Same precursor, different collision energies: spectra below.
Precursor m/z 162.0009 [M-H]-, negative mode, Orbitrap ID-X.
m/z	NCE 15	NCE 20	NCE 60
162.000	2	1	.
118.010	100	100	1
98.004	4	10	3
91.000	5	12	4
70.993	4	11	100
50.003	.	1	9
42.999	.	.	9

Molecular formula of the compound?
C5H3F2NO3
Propose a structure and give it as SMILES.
OC(=O)c1ocnc1C(F)F
